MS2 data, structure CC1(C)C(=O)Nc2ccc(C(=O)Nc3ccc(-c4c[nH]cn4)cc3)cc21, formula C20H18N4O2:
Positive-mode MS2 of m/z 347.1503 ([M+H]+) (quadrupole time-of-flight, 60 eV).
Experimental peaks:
strong (>30%): 117.058 145.053 146.060 160.077 172.040 173.047 188.071
medium (5-30%): 116.051 131.069 132.079 144.045 174.055
Ion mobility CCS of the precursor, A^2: 205.7
